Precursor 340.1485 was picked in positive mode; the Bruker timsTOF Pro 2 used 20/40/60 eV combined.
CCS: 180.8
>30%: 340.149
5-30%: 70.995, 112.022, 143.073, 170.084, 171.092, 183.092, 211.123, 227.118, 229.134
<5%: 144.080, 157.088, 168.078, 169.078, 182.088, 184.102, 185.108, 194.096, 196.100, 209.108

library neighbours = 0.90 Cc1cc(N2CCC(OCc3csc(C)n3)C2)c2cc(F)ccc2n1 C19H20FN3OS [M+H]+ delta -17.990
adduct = [M+H]+
neutral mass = 339.1405
candidate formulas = C19H21N3OS (+2.0 ppm), C14H16F3N7 (-2.1 ppm), C11H17N9O4 (+2.6 ppm), C8H21ClF3N7O2 (+4.4 ppm), C14H21F4N3S (+5.9 ppm); 49 CHNOPSFCl formulas within 10 ppm
formula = C19H21N3OS
smiles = Cc1cc(N2CCC(OCc3csc(C)n3)C2)c2ccccc2n1
